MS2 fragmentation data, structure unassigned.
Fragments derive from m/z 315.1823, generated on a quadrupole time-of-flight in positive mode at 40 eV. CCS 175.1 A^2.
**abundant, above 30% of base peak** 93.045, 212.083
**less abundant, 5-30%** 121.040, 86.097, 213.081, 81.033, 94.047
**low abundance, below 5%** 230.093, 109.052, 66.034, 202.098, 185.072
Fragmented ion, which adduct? [M+H]+. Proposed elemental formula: C17H22N4O2. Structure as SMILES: Cc1cnc(C(=O)NCC(c2ccco2)N2CCCCC2)cn1. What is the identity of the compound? N-[2-(furan-2-yl)-2-(piperidin-1-yl)ethyl]-5-methylpyrazine-2-carboxamide.
